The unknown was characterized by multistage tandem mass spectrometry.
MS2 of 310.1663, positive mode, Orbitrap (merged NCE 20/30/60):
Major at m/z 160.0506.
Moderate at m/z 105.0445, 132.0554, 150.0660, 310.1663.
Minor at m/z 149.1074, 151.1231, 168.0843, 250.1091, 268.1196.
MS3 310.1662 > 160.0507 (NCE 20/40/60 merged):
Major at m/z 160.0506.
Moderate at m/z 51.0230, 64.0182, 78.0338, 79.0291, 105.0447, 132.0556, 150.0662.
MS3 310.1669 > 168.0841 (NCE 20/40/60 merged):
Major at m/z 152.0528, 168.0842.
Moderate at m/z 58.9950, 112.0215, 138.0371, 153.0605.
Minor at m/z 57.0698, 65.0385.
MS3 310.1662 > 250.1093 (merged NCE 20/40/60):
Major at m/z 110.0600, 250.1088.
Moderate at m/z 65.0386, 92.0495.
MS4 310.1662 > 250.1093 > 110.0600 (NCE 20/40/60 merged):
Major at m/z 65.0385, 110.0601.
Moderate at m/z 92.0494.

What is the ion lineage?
C17H20N5O+ -(C9H14N2)-> C8H6N3O+
C17H20N5O+ -(C3H8O)-> C14H12N5+
ADDUCT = [M+H]+
FORMULA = C17H19N5O
SMILES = Cc1[nH]nc2ncc(C(=O)N(Cc3ccccn3)C(C)C)cc12
